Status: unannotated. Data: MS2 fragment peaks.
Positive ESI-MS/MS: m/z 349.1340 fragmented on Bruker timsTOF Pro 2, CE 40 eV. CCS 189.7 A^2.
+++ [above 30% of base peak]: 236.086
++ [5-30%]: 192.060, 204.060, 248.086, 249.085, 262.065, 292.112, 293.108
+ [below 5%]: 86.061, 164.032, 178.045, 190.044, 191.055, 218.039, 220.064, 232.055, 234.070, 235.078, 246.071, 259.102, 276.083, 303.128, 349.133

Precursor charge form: [M+H]+. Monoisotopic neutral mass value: 348.1256. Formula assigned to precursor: C16H21N4O3S+. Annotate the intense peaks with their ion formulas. 293.108 C13H17N4O2S+, 248.086 C12H14N3OS+, 236.086 C11H14N3OS+, 204.060 C10H10N3S+, 192.060 C9H10N3S+. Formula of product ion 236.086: C11H14N3OS+. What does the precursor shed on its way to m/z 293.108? C3H4O. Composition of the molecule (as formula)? C16H20N4O3S. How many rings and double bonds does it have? 9. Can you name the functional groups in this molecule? amide; aniline nitrogen; benzene ring; morpholine; thiazole. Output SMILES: CCC(=O)NCC(=O)Nc1ccc2nc(N3CCOCC3)sc2c1. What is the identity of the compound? N-({[2-(morpholin-4-yl)-1,3-benzothiazol-6-yl]carbamoyl}methyl)propanamide.
